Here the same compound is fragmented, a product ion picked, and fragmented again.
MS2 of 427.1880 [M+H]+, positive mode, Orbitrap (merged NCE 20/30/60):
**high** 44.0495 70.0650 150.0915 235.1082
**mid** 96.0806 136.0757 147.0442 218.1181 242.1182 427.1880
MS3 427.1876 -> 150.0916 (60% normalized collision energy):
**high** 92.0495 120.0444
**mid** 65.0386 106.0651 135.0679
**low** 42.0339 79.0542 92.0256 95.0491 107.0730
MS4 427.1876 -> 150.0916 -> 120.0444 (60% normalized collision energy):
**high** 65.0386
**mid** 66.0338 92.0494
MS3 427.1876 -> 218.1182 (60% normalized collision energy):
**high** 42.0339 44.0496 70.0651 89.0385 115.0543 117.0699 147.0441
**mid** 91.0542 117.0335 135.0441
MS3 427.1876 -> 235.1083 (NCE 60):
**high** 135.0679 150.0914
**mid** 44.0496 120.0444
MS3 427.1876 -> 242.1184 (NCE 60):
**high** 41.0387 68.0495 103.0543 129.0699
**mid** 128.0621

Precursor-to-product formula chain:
C23H27N2O6+ -(C14H15NO5)-> C9H12NO+ -(C2H6)-> C7H6NO+
C23H27N2O6+ -(C10H11NO4)-> C13H16NO2+
C23H27N2O6+ -(C11H12O3)-> C12H15N2O3+
C23H27N2O6+ -(C8H11NO4)-> C15H16NO2+
- Chemical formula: C23H26N2O6
- Record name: Panamesine
- In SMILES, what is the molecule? COc1ccc(N2CC(CN3CCC(O)(c4ccc5c(c4)OCO5)CC3)OC2=O)cc1
